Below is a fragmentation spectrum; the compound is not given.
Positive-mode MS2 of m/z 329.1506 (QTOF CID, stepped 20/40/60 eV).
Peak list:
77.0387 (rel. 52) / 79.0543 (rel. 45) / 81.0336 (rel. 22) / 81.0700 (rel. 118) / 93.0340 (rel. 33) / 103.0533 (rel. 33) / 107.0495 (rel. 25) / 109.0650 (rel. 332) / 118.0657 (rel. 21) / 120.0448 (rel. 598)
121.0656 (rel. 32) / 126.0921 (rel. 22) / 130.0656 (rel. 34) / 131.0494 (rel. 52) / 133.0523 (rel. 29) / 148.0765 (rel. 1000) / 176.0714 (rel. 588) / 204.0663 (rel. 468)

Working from [M+H]+: M = 329.1506 - 1.0073 = 328.1433 Da.
For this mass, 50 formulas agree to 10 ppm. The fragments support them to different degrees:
C11H20N8O2S +1.0 ppm, 99%
C18H20N2O4 +3.1 ppm, 99%
C13H21ClN6O2 +5.7 ppm, 99%
C12H21N6O3P +6.2 ppm, 99%
Result: C18H20N2O4 (+3.1 ppm, RDBE 10). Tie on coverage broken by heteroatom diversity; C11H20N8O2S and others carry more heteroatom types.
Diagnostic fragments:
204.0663 C11H10NO3+, loss of C7H11NO
176.0714 C10H10NO2+, loss of C8H11NO2
148.0765 C9H10NO+, loss of C9H11NO3
131.0494 C9H7O+, loss of C9H14N2O3
120.0448 C7H6NO+, loss of C11H15NO3
109.0650 C7H9O+, loss of C11H12N2O3
81.0700 C6H9+, loss of C12H12N2O4
79.0543 C6H7+, loss of C12H14N2O4
77.0387 C6H5+, loss of C12H16N2O4; phenyl
Fragment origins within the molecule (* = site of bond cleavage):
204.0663 *C(=O)CN1C(=O)C(C)Oc2ccccc21
176.0714 *CN1C(=O)C(C)Oc2ccccc21
109.0650 *C(C)Cc1ccco1
79.0543 *c1ccccc1*
Spectrum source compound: c1(CC(C)NC(=O)CN2C(=O)C(C)Oc3ccccc32)ccco1, C18H20N2O4.
